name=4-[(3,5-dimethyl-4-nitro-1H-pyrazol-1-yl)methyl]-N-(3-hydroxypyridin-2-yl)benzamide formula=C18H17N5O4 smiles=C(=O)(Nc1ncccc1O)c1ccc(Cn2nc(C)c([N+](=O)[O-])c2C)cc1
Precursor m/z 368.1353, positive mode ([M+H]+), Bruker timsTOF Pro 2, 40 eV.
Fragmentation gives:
184.100 100
258.088 89
118.042 73
199.087 69
227.082 64
105.034 26
94.029 22
CCS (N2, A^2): 199.2
